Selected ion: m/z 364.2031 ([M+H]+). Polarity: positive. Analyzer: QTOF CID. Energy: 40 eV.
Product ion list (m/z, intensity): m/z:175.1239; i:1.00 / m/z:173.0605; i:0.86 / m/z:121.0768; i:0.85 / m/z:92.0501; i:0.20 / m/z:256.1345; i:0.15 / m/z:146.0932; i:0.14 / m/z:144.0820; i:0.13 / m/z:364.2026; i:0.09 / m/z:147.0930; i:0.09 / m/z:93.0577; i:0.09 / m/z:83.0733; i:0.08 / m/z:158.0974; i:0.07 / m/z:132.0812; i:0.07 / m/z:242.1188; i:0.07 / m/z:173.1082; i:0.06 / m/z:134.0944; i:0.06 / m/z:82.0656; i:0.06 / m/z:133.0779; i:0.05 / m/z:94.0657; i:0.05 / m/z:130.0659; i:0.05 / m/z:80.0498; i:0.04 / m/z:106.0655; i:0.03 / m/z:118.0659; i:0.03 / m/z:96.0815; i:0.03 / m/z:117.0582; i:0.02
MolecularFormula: C22H25N3O2. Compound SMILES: n1ccccc1CN1CCC(NC(=O)c2oc3c(C)cccc3c2C)CC1.
